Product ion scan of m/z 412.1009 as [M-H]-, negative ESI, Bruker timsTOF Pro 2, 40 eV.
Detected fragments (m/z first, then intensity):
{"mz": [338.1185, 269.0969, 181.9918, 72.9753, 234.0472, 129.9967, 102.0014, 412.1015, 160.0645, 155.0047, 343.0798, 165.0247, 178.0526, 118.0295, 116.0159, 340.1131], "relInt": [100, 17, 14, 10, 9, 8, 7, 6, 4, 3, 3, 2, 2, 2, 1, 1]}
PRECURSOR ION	C17H22N3O5S2-
FORMULA	C17H23N3O5S2
RDBE	8
NAME	N-{4-[(2,6-dimethylmorpholin-4-yl)sulfonyl]phenyl}-2-(4-oxo-1,3-thiazolidin-3-yl)acetamide
SMILES	CC1CN(S(=O)(=O)c2ccc(NC(=O)CN3CSCC3=O)cc2)CC(C)O1
